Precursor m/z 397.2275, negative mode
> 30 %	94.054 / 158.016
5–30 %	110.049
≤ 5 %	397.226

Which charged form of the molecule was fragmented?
[M-H]-
What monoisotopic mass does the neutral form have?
398.2352
Which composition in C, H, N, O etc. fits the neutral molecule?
C19H34N4O3S
Connectivity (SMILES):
Cc1n[nH]c(C)c1S(=O)(=O)N1CCC(NCC2CCOC2C(C)(C)C)CC1
MS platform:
Bruker timsTOF Pro 2
Energy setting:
60 eV
CCS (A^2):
196.8
